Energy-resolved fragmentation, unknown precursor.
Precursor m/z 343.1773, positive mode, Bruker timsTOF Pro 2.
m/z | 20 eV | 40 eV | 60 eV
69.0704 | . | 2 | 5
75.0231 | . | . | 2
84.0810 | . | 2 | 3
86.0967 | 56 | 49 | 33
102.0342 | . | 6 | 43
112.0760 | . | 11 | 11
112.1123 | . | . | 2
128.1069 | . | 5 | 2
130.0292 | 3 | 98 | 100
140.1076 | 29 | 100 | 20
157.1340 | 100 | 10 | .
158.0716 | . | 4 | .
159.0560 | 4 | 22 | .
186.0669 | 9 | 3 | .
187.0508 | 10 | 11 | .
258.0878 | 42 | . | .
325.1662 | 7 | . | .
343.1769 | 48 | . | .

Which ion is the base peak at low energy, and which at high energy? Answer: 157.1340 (C8H17N2O+) and 130.0292 (C8H4NO+), respectively.
1. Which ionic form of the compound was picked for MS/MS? [M+H]+
2. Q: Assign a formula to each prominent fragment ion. 258.0878 C13H12N3O3+; 187.0508 C10H7N2O2+; 159.0560 C9H7N2O+; 157.1340 C8H17N2O+; 140.1076 C8H14NO+; 130.0292 C8H4NO+; 112.0760 C6H10NO+; 102.0342 C7H4N+
3. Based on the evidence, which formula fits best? C18H22N4O3
4. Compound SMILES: N#Cc1ccc(C(=O)NCC(=O)NCCC(=O)N2CCCCC2)cc1
